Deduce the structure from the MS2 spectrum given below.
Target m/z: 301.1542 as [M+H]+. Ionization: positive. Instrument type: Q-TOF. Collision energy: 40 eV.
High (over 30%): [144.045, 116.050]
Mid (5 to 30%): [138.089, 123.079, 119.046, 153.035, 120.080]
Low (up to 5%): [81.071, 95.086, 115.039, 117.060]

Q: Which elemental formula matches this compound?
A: C17H20N2O3
Q: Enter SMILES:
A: O=C(O)CCC1CCCN(C(=O)c2cccc3[nH]ccc23)C1
